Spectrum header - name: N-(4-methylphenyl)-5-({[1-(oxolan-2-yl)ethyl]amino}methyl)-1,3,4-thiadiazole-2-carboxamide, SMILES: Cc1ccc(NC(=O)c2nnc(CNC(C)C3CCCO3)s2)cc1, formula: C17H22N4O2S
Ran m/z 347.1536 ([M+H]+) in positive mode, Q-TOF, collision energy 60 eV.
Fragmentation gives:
TALL [30-100%]: 84.081 [C5H10N+] 87.001 [C2H3N2S+] 99.081 [C6H11O+]
MEDIUM [5-30%]: 72.081 [C4H10N+] 79.055 [C6H7+] 81.070 [C6H9+] 82.065 [C5H8N+] 97.065 [C6H9O+] 106.066 [C7H8N+] 110.097 [C7H12N+] 128.107 [C7H14NO+]
